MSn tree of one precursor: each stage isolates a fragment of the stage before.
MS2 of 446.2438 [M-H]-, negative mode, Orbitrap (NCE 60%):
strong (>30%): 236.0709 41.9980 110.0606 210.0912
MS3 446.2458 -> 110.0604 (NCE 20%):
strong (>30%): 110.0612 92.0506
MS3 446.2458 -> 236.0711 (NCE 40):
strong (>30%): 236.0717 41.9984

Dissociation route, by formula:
C27H32N3O3- -(C21H24N2O2)-> C6H8NO-
C27H32N3O3- -(C12H22N2O)-> C15H10NO2-
What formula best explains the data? C27H33N3O3. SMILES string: CC1CCN(C(=O)C2CCN(C(=O)Nc3cccc(-c4ccc5c(c4)CCO5)c3)CC2)CC1.
